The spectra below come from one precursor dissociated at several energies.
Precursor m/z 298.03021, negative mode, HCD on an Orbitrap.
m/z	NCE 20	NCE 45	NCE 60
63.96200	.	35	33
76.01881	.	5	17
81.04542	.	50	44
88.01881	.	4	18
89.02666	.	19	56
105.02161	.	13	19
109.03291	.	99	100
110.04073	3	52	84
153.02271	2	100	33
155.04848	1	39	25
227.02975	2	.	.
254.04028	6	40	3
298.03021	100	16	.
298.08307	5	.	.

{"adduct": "[M-H]-", "fragments": "254.04028 C10H9FN3O2S-, 110.04073 C6H5FN-, 105.02161 C6H3NO-, 89.02666 C6H3N-, 88.01881 C6H2N-, 81.04542 C4H5N2-, 63.96200 O2S-", "formula": "C11H10FN3O4S", "smiles": "Cn1cc(S(=O)(=O)Nc2ccc(C(=O)O)cc2F)cn1"}
